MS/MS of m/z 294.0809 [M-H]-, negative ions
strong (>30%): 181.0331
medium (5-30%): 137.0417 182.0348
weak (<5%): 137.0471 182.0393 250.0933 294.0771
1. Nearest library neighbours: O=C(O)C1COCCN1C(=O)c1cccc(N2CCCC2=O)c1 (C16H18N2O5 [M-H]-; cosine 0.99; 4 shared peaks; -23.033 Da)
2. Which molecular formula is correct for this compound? C14H17NO4S
3. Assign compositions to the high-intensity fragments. 137.0417 C8H9S-
4. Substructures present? carboxylic acid; amide; thioether; benzene ring; morpholine
5. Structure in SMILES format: CSCc1ccc(C(=O)N2CCOCC2C(=O)O)cc1
6. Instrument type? Bruker timsTOF Pro 2
7. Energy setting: 20 eV
8. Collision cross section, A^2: 173.9
